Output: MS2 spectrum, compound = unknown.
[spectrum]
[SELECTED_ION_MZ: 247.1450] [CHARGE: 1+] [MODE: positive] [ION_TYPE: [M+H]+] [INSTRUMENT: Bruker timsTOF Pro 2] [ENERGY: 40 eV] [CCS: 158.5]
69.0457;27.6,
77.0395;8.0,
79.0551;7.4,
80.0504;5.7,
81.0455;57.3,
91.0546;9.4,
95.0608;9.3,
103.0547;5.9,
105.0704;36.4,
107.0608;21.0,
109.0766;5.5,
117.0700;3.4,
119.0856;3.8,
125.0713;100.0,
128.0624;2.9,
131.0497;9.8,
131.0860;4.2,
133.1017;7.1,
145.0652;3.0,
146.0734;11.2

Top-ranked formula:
C14H18N2O2
Putative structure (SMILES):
Cc1ccc(C)c(OCC(O)Cn2cccn2)c1
